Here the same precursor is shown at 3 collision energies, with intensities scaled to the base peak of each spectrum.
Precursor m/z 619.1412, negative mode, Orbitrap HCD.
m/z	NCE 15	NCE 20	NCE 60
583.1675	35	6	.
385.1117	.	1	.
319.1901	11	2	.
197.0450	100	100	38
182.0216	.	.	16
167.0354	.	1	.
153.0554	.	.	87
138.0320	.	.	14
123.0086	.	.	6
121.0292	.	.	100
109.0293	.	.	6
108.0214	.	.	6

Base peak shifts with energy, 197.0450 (C9H9O5-) first, then 121.0292 (C7H5O2-) at the top of the ramp.
Adduct: [M+Cl]-
Fragments: 583.1675 C26H31O15-, 197.0450 C9H9O5-, 182.0216 C8H6O5-, 153.0554 C8H9O3-, 138.0320 C7H6O3-, 121.0292 C7H5O2-
Formula: C26H32O15
Smiles: c1(OC)cc(C(=O)OCC2(O)COC(OC3C(Oc4ccc(O)cc4)OC(CO)C(O)C3O)C2O)cc(OC)c1O
Name: Seguinoside F
